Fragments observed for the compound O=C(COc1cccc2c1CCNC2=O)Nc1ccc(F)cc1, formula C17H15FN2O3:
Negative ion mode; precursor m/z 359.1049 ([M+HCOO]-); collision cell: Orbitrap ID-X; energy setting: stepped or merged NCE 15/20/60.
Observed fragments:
<peaks>
MZ=41.998|INT=6 = CNO-
MZ=111.025|INT=2
MZ=147.032|INT=9 = C8H5NO2-
MZ=162.055|INT=99 = C9H8NO2-
MZ=255.093|INT=11 = C15H12FN2O-
MZ=313.099|INT=100
</peaks>
